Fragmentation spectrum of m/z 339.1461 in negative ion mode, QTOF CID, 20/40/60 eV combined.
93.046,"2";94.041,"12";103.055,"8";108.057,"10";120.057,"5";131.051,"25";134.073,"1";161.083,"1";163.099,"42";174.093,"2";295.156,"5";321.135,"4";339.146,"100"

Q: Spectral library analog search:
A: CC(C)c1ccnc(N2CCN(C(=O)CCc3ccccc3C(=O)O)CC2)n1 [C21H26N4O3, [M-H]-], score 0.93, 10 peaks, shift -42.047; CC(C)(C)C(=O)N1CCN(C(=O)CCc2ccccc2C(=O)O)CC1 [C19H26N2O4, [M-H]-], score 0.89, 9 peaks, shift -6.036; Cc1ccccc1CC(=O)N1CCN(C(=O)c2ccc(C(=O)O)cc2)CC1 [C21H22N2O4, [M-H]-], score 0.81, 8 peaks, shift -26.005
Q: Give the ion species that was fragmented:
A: [M-H]-
Q: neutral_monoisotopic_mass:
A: 340.1535
Q: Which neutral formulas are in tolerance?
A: C18H20N4O3 (-0.5 ppm), C11H17FN10O2 (+4.1 ppm), C16H17FN8 (-7.8 ppm), C13H26F2N4S2 (-9.8 ppm); 49 CHNOPSFCl formulas within 10 ppm
Q: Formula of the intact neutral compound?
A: C18H20N4O3
Q: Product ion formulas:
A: 163.099 C8H11N4-; 131.051 C9H7O-; 108.057 C5H6N3-; 103.055 C8H7-; 94.041 C4H4N3-
Q: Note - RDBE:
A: 11
Q: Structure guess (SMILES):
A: n1cccnc1N1CCN(C(=O)CCc2ccccc2C(=O)O)CC1
